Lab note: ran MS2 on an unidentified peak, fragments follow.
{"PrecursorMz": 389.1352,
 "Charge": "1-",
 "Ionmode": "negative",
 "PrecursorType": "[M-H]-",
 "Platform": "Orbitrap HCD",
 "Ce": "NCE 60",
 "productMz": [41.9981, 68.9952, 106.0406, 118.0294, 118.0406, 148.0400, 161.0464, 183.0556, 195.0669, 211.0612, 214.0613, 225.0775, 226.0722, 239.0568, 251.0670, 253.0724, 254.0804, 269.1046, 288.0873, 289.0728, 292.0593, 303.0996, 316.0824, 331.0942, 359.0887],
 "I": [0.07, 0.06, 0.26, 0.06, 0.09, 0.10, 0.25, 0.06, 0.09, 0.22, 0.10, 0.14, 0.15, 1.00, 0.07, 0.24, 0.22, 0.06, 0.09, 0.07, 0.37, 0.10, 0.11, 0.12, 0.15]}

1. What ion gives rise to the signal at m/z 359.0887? C18H11N6O3-
2. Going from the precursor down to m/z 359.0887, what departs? C2H6
3. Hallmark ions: 41.9981 = cyanate
4. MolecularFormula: C20H18N6O3
5. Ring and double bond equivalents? 15
6. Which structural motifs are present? amide, methoxy, aniline nitrogen, benzene ring, pyridine, imidazole, pyrimidine
7. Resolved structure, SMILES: COc1ccc(-c2cc3nccn3c(Nc3ncccc3C(N)=O)n2)cc1OC
8. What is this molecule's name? BAY 61-3606
